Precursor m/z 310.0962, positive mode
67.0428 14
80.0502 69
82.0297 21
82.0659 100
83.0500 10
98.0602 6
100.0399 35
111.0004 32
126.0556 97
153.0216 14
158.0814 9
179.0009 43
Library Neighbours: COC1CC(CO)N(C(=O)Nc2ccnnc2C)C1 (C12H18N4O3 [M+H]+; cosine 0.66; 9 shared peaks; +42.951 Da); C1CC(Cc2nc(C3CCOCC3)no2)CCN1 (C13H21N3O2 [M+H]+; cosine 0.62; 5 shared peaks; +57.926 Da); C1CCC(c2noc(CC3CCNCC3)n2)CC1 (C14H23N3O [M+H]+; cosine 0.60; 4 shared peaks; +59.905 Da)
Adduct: [M+H]+
Candidate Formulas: C13H8FN9 (+0.8 ppm), C14H16ClN3O3 (+2.9 ppm), C12H12F5N3O (-3.7 ppm), C14H16ClF4N (-5.9 ppm), C11H17ClF5NO (-9.6 ppm); 50 CHNOPSFCl formulas within 10 ppm
Formula: C14H16ClN3O3
Smiles: COC1CC(CO)N(c2nc(-c3cccc(Cl)c3)no2)C1
Instrument: Bruker timsTOF Pro 2
Collision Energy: 40 eV
Ccs: 171.5
